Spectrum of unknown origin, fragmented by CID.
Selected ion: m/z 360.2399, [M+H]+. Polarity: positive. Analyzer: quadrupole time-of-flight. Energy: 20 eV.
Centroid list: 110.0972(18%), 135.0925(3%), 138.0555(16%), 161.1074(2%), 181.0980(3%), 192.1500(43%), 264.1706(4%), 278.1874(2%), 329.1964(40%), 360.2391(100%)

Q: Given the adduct [M+H]+, what is the neutral mass? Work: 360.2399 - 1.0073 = 359.2326 Da.
A 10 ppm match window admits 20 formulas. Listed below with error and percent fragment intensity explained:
C19H29N5O2 +1.4 ppm, 100%
C16H30FN5O3 -1.8 ppm, 94%
C17H34N3O3P -3.2 ppm, 94%
C14H30ClN9 +3.8 ppm, 98%
C19H34FNO2S +8.9 ppm, 89%
The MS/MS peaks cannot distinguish C19H29N5O2 from C14H30ClN9. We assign C19H29N5O2 (+1.4 ppm error, RDBE 8).
Reading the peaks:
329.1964 C18H25N4O2+, loss of methylamine (CH5N)
264.1706 C14H22N3O2+, loss of C5H8N2
192.1500 C11H18N3+, loss of C8H12N2O2
181.0980 C9H13N2O2+, loss of C10H17N3
138.0555 C7H8NO2+, loss of C12H22N4
110.0972 C7H12N+, loss of C12H18N4O2
Assigned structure CCc1onc(C)c1C(=O)N(C)CC1CCCN(C)C1c1ccnn1C; molecular formula C19H29N5O2.
